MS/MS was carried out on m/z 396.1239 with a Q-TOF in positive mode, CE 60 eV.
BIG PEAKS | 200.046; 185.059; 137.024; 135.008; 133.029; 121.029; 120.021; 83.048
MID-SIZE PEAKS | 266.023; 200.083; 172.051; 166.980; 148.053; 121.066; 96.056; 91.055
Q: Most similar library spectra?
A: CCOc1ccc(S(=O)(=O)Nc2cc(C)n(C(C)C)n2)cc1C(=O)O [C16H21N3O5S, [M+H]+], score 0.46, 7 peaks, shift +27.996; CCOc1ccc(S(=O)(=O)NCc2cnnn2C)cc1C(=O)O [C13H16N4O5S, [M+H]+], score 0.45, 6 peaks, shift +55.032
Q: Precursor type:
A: [M+H]+
Q: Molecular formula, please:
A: C17H21N3O6S
Q: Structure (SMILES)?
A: CCOc1ccc(S(=O)(=O)Nc2ccn(C3CCOCC3)n2)cc1C(=O)O
